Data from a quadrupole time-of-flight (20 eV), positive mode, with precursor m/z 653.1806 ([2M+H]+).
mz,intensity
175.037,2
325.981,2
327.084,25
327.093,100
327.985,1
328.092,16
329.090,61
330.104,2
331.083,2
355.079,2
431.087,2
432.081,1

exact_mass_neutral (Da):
326.0856
Composition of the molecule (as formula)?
C15H19ClN2O2S
Give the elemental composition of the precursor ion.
C30H39Cl2N4O4S2+
